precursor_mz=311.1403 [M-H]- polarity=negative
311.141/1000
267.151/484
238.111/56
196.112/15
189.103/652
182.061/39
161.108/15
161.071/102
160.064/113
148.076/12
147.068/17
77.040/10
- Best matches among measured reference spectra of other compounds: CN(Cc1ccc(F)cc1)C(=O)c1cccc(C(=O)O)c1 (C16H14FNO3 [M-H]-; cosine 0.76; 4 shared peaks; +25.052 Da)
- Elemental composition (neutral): C18H20N2O3
- Write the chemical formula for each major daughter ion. 267.151 C17H19N2O-, 238.111 C15H14N2O-, 189.103 C11H13N2O-, 161.071 C9H9N2O-, 160.064 C9H8N2O-
- SMILES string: c1cnccc1C(CC)N(CC)C(=O)c1cccc(C(=O)O)c1
- What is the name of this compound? 3-{ethyl[1-(pyridin-4-yl)propyl]carbamoyl}benzoic acid
- MS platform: Bruker timsTOF Pro 2
- Which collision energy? 20 eV
- Collision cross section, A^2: 178.9
